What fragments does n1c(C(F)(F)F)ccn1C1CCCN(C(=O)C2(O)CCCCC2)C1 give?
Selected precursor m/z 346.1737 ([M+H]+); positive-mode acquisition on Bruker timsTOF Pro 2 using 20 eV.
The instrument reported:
81.0707:4[C6H9+] 84.0817:4[C5H10N+] 99.0812:4[C6H11O+] 109.0654:24 220.1064:100[C9H13F3N3+] 246.0858:9[C10H11F3N3O+] 328.1638:72[C16H21F3N3O+] 346.1745:19[C16H23F3N3O2+]
